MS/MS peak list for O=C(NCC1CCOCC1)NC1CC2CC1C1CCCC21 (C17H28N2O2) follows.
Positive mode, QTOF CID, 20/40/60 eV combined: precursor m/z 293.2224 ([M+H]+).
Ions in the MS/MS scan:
major [>30%] at m/z 99.0812	116.1077	293.2231.
moderate [5-30%] at m/z 79.0550	81.0708	93.0708	135.1175	152.1444.
minor [<5%] at m/z 77.0398	107.0868.
